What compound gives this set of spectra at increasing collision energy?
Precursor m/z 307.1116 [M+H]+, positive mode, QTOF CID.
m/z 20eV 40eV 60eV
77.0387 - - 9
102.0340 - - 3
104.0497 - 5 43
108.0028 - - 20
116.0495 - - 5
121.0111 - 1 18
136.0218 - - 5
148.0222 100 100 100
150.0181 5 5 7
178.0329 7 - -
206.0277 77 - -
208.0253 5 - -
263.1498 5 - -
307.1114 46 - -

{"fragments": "206.0277 C10H8NO2S+; 148.0222 C8H6NS+; 104.0497 C7H6N+", "formula": "C15H18N2O3S", "smiles": "CC1COCCN1C(=O)COCc1nc2ccccc2s1"}
